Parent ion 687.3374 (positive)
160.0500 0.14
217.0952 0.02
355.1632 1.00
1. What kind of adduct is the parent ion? [2M+Na]+
2. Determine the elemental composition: C18H24N2O4
3. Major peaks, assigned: 355.1632 C18H24N2NaO4+
4. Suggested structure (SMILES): c1c(C)ccc(OCC(=O)N2CCCC3C(=O)N(C)CC32)c1OC
5. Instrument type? Bruker timsTOF Pro 2
6. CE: 60 eV
7. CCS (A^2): 269.1
